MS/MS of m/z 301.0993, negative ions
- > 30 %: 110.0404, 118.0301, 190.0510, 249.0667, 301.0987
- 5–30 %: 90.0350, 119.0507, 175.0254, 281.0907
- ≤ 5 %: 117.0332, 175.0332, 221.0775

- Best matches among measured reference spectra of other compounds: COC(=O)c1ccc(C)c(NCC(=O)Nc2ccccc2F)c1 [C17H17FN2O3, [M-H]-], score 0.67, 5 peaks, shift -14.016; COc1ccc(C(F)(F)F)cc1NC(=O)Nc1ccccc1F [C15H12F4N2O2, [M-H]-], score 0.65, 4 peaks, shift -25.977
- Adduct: [M-H]-
- Mass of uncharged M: 302.1067
- Formula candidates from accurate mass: C16H15FN2O3 (-0.3 ppm), C11H16ClFN6O (+2.5 ppm), C18H19ClO2 (-2.6 ppm), C9H20F2N4OS2 (+6.3 ppm), C8H20ClFN6OS (-8.6 ppm); 50 CHNOPSFCl formulas within 10 ppm
- What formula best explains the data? C16H15FN2O3
- Report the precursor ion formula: C16H14FN2O3-
- SMILES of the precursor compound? c1(C(=O)NCC(=O)Nc2ccccc2F)ccccc1OC
- Title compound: N-(2-fluorophenyl)-2-[(2-methoxyphenyl)formamido]acetamide
- MS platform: Bruker timsTOF Pro 2
- Energy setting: 20/40/60 eV combined
- Collision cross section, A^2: 170.3
